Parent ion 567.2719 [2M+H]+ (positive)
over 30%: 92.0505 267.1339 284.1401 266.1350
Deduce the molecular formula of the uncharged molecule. C16H17N3O2
Compound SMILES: CNC(=O)Cc1ccc(NC(=O)c2cccc(C)n2)cc1
Instrument: Bruker timsTOF Pro 2
Which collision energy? 60 eV
Collision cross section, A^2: 232.8
